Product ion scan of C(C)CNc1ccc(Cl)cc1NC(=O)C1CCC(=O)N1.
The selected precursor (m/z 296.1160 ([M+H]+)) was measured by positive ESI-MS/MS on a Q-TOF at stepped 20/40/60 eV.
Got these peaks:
>30%: 84.0458 [C4H6NO+] 142.0300 [C9H4NO+] 185.0845 [C9H14ClN2+] 278.1059 [C14H17ClN3O+] 296.1164 [C14H19ClN3O2+] | 5-30%: 108.0691 153.0221 [C7H6ClN2+] 191.0376 [C10H8ClN2+] 195.0692 [C10H12ClN2+] 219.0327 [C11H8ClN2O+] 261.0805 [C14H14ClN2O+] | <5%: 126.0111 [C6H5ClN+] 141.0224 [C6H6ClN2+] 233.0845 [C13H14ClN2+] 251.0949 [C13H16ClN2O+] 279.0904 [C14H16ClN2O2+]
Collision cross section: 172.1
